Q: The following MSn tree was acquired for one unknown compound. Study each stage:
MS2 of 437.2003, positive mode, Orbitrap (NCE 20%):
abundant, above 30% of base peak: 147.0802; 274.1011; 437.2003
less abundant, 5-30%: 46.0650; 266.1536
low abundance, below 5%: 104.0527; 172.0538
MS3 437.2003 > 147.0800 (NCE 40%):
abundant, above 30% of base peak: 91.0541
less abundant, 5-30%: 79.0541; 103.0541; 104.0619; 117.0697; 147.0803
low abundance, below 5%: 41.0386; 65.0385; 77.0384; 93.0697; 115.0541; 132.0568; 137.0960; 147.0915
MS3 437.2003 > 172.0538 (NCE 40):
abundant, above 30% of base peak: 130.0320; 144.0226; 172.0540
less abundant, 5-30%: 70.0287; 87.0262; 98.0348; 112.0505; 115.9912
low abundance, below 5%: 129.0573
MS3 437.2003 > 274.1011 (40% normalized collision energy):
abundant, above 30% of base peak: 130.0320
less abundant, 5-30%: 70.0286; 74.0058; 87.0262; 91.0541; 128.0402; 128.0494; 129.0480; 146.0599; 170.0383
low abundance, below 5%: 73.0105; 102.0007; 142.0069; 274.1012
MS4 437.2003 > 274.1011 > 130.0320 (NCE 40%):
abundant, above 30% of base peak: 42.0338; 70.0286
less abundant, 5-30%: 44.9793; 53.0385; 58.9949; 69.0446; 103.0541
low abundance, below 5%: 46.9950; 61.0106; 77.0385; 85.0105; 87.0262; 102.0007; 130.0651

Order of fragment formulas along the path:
C24H29N4O2S+ -(C14H18N4OS)-> C10H11O+
C24H29N4O2S+ -(C18H19NO)-> C6H10N3OS+
C24H29N4O2S+ -(C10H13NO)-> C14H16N3OS+
- Adduct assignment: [M+H]+
- Anyone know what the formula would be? C24H28N4O2S
- Structural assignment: CC(C)c1ccc(C(=O)NC(Cc2ccccc2)c2nnc(N3CCSCC3)o2)cc1
